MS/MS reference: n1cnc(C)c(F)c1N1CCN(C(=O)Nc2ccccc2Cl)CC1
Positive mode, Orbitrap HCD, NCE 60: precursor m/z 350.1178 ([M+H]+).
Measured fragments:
42.034 4 C2H4N+
56.050 6 C3H6N+
68.050 2 C4H6N+
70.065 21 C4H8N+
71.060 10 C3H7N2+
85.076 9 C4H9N2+
113.051 14 C5H6FN2+
127.067 28
128.062 27 C5H7FN3+
134.071 7 C7H8N3+
140.062 2 C6H7FN3+
154.078 71 C7H9FN3+
177.114 3 C9H13N4+
180.093 5 C9H11FN3+
181.089 7 C8H10FN4+
197.120 100 C9H14FN4+
